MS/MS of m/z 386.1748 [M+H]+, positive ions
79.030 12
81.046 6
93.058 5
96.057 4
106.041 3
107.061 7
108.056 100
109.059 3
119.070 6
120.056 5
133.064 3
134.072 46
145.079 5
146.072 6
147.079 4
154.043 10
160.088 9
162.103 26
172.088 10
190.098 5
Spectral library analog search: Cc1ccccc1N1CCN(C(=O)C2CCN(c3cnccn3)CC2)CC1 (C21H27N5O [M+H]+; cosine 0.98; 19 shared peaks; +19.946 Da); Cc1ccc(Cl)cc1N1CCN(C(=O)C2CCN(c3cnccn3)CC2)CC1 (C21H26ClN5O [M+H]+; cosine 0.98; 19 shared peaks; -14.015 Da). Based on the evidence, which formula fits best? C20H24ClN5O. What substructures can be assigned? amide; aniline nitrogen; benzene ring; piperidine; piperazine; aryl chloride. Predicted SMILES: O=C(C1CCN(c2cnccn2)CC1)N1CCN(c2ccc(Cl)cc2)CC1. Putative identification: 2-{4-[4-(4-chlorophenyl)piperazine-1-carbonyl]piperidin-1-yl}pyrazine. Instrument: Bruker timsTOF Pro 2. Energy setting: 60 eV. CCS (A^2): 197.3.
